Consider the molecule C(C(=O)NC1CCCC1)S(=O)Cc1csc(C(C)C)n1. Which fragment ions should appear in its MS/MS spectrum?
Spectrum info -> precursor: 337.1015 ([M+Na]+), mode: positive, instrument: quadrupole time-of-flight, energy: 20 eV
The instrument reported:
+++ (>30%)	197.049 [C7H12NNaO2S+], 337.102 [C14H22N2NaO2S2+]
++ (5-30%)	180.046 [C7H11NNaOS+], 196.041 [C7H11NNaO2S+]
+ (<5%)	199.045
Collision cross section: 181.1
